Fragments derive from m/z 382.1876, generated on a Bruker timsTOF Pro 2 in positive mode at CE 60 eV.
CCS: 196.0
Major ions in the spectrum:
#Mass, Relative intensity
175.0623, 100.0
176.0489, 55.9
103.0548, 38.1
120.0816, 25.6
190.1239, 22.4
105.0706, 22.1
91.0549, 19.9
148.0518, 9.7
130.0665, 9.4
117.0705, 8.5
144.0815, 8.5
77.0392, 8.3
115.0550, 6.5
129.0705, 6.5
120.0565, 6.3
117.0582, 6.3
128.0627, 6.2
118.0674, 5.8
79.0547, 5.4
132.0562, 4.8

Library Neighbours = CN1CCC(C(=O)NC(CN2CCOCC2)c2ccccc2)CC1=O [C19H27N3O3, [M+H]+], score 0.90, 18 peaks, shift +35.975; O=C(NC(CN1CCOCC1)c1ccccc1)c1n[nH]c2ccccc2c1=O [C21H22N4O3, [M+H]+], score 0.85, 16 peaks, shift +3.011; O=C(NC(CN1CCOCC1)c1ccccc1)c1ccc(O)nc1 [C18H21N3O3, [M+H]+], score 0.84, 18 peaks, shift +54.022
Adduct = [M+H]+
Neutral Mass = 381.1801
Candidate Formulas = C20H23N5O3 (+0.6 ppm), C17H32FNO3S2 (-1.2 ppm), C15H26F3N5OS (-1.8 ppm); 60 CHNOPSFCl formulas within 10 ppm
Formula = C20H23N5O3
Fragments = 190.1239 C12H16NO+, 175.0623 C8H7N4O+, 120.0816 C8H10N+, 105.0706 C8H9+, 103.0548 C8H7+
Diagnostic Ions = 91.0549 = benzyl/tropylium; 77.0392 = phenyl
Smiles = Cn1ncc2c(O)c(C(=O)NC(CN3CCOCC3)c3ccccc3)cnc21
